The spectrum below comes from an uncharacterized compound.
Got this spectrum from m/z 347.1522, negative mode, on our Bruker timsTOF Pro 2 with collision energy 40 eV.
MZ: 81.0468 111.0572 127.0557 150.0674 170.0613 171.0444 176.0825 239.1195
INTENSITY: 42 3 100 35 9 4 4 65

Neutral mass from [M-H]-: 347.1522 + 1.0073 = 348.1595 Da.
formula_candidates=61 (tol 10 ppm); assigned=C20H20N4O2; error=+2.4 ppm; rdbe=13
The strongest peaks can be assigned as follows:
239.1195 C15H15N2O-, loss of C5H4N2O
170.0613 C11H8NO-, loss of C9H11N3O
150.0674 C7H8N3O-, loss of C13H11NO
127.0557 C10H7-, loss of C10H12N4O2
81.0468 C4H5N2-, loss of C16H14N2O2
Suggested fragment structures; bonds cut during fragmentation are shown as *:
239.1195 *N1CCN(C(=O)c2cccc3ccccc23)CC1
170.0613 *N(*)C(=O)c1cccc2ccccc12
127.0557 *c1cccc2ccccc12
81.0468 *c1c[nH]c(C)n1
ID: Cc1nc(C(=O)N2CCN(C(=O)c3cccc4ccccc34)CC2)c[nH]1  FORMULA: C20H20N4O2
